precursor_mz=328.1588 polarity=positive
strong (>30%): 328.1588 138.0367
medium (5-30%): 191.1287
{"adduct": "[M+H]+", "formula": "C17H21N5S", "fragments": "191.1287 C10H15N4+; 138.0367 C7H8NS+", "groups": "tertiary amine, pyrrolidine, thiazole, pyrimidine", "smiles": "c1cnc(N2CC3CN(Cc4nc5c(s4)CCC5)CC3C2)nc1", "instrument": "Orbitrap ID-X", "collision_energy": "NCE 20"}
